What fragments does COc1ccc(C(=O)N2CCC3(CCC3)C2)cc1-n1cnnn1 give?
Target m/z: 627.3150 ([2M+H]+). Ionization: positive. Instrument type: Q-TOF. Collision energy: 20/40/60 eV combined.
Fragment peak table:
286.156 [100]
314.162 [61] = C16H20N5O2+
175.051 [44]
95.086 [7] = C7H11+
